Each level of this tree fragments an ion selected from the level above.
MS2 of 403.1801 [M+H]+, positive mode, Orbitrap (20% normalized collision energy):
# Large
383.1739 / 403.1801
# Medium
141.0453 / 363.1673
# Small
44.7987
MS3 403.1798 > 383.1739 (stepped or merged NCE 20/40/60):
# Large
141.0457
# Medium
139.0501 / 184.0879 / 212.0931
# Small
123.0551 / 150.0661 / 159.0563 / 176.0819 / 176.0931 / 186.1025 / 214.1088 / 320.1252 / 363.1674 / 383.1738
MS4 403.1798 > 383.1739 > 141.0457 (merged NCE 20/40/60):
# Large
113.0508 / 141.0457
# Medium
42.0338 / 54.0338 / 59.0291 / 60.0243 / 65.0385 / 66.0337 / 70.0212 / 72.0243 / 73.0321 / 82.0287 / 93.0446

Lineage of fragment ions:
C18H21F2N8O+ -(FH)-> C18H20FN8O+ -(C12H14N6)-> C6H6FN2O+
{"formula": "C18H20F2N8O", "smiles": "Cn1cc(C(=O)N2CC3CN(c4ncnc5c4ncn5C)CC3C2)c(C(F)F)n1"}
